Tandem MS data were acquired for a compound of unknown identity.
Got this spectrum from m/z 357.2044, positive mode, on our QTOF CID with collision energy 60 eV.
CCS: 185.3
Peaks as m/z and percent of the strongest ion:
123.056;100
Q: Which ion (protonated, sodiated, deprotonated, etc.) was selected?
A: [M+H]+
Q: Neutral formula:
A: C18H24N6O2
Q: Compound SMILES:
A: Cc1c(C(=O)N2CCC(c3cc(O)nc(N4CCCC4)n3)C2)cnn1C
